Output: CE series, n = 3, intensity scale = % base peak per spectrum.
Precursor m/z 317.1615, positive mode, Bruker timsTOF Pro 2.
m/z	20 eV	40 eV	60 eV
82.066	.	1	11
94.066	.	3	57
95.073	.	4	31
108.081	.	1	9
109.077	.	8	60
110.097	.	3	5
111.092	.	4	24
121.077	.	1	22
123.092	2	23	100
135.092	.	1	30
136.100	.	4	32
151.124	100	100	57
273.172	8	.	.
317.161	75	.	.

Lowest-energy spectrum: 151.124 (C9H15N2+) on top. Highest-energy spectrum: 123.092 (C7H11N2+) on top.
Determine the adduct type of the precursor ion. [M+H]+. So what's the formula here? C16H20N4O3. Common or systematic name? 6-{[1-(1,3,5-trimethyl-1H-pyrazol-4-yl)propan-2-yl]carbamoyl}pyridine-2-carboxylic acid. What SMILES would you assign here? Cc1nn(C)c(C)c1CC(C)NC(=O)c1cccc(C(=O)O)n1.
